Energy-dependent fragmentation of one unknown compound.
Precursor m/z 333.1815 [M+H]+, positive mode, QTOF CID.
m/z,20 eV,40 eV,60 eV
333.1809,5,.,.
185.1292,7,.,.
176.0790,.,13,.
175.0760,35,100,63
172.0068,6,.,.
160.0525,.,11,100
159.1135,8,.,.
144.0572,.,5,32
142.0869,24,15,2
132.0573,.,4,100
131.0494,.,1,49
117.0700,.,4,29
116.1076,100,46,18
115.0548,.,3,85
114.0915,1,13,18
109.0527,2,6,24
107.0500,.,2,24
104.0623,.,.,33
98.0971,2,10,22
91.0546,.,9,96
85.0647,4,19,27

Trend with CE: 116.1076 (C6H14NO+) dominant early, 132.0573 (C9H8O+) dominant late.
{"fragments": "175.0760 C11H11O2+, 160.0525 C10H8O2+, 144.0572 C10H8O+, 142.0869 C7H12NO2+, 132.0573 C9H8O+, 131.0494 C9H7O+, 117.0700 C9H9+, 116.1076 C6H14NO+", "formula": "C18H24N2O4", "smiles": "COc1cccc2cc(C(C)NC(=O)N(C)CC3CCCO3)oc12"}
